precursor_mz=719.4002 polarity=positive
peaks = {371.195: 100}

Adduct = [2M+Na]+
Formula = C19H28N2O4
Fragments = 371.195 C19H28N2NaO4+
Instrument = Bruker timsTOF Pro 2
Collision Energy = stepped 20/40/60 eV
Ccs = 270.7
